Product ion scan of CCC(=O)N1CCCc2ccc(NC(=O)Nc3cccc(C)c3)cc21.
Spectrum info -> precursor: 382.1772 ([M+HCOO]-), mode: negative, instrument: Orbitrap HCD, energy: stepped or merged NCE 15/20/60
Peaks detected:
dominant [> 30 %]	336.1708 [C20H22N3O2-] 203.1185 [C12H15N2O-] 147.0924 [C9H11N2-] 106.0659 [C7H8N-]
minor [≤ 5 %]	173.0716 [C10H9N2O-] 44.9977
